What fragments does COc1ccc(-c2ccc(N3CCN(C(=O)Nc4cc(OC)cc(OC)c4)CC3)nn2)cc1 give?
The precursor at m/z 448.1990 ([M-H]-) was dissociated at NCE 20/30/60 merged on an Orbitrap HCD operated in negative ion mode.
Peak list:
[269.1398,100]
[198.0673,45]
[152.0709,22]
[185.0594,16]
[448.1987,12]
[200.0825,9]
[254.1167,5]
[137.0483,3]
[157.0536,3]
